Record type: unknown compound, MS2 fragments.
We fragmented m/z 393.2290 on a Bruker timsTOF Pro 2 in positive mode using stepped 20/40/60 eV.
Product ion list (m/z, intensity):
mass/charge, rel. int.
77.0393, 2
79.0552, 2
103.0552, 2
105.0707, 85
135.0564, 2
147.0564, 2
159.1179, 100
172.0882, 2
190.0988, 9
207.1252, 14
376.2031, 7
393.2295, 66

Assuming [M+H]+, subtracting the adduct gives 393.2290 - 1.0073 = 392.2217 Da for the neutral.
Of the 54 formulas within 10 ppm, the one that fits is C23H28N4O2 (+1.3 ppm, RDBE 12).
Proposed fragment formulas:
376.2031 C23H26N3O2+, loss of ammonia (H3N)
207.1252 C10H15N4O+, loss of C13H14O
190.0988 C10H12N3O+, loss of C13H17NO
159.1179 C12H15+, loss of C11H14N4O2
105.0707 C8H9+, loss of C15H20N4O2
Compound: Cc1cccc(C2(C(=O)N3CCN(c4ncccc4C(N)=O)CC3)CCCC2)c1; Formula: C23H28N4O2
Some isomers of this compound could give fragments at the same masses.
